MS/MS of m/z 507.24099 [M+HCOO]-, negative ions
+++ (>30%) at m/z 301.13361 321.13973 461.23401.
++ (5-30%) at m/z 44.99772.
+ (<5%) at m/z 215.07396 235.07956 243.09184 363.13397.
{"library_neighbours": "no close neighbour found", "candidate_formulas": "C27H31FN4O2 (-0.7 ppm), C30H38S2 (+2.8 ppm), C18H40ClFN4O4S (-3.2 ppm), C25H30F4N4 (+4.6 ppm), C15H35FN6O9 (-4.7 ppm); 75 CHNOPSFCl formulas within 5 ppm", "formula": "C27H31FN4O2", "fragments": "461.23401 C27H30FN4O2-, 301.13361 C20H17N2O-", "neutral_losses": "CH2O2 (formic acid from the adduct) to 461.23401", "groups": "amide, tertiary amine, benzene ring, pyridine, morpholine, pyrrolidine, aryl fluoride", "smiles": "O=C(NCCN1CCCC1)c1cc(-c2ccc(CN3CCOCC3)cc2)nc2ccc(F)cc12", "instrument": "Orbitrap ID-X", "collision_energy": "merged NCE 15/20/60"}
